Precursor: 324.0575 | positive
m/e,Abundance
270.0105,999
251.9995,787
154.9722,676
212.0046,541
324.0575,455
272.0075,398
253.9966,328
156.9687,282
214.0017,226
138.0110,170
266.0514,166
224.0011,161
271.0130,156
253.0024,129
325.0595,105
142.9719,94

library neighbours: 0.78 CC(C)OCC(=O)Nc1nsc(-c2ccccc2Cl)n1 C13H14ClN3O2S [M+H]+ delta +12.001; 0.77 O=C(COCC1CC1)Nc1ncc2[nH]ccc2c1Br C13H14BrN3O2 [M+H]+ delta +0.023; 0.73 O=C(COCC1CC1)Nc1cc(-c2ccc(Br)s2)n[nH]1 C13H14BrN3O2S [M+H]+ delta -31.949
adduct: [M+H]+
candidate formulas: C14H14ClN3O2S (+2.2 ppm), C12H13N5O2S2 (-2.6 ppm), C9H11F6N3OS (-7.7 ppm), C8H14Cl2F3N5O (-7.8 ppm), C11H10ClN7O3 (-9.7 ppm); 87 CHNOPSFCl formulas within 10 ppm
formula: C14H14ClN3O2S
fragments: 270.0105 C10H9ClN3O2S+, 251.9995 C10H7ClN3OS+, 212.0046 C8H7ClN3S+
smiles: O=C(COCC1CC1)Nc1nsc(-c2ccccc2Cl)n1
instrument: Bruker timsTOF Pro 2
collision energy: stepped 20/40/60 eV
ccs: 172.5
